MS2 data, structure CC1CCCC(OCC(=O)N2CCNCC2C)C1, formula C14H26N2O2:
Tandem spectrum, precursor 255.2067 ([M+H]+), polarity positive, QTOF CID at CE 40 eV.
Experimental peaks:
#m/z;I(rel) [%];label
69.069;4;C5H9+
70.066;3;C4H8N+
82.067;3;C5H8N+
84.081;23;C5H10N+
97.101;13;C7H13+
101.108;80;C5H13N2+
102.055;100;C4H8NO2+
116.070;15;C5H10NO2+
142.087;48;C7H12NO2+
159.114;25;C7H15N2O2+
Collision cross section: 165.9
